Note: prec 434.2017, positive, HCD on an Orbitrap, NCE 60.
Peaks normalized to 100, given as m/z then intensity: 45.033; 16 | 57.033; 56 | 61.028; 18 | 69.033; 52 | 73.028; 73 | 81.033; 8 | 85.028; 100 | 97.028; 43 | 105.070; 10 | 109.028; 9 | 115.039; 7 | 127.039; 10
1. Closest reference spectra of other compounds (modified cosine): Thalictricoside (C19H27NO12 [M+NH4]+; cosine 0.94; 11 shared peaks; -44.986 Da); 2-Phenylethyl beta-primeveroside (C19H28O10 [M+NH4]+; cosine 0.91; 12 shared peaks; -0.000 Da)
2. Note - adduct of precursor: [M+NH4]+
3. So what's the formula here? C19H28O10
4. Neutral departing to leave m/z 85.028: C15H27NO8
5. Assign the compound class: Organic oxygen compounds > Organooxygen compounds > Carbohydrates and carbohydrate conjugates
6. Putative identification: Phenethyl 2-O-(beta-D-xylopyranosyl)-beta-D-glucopyranoside
7. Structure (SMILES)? OCC1OC(OCCc2ccccc2)C(OC2OCC(O)C(O)C2O)C(O)C1O
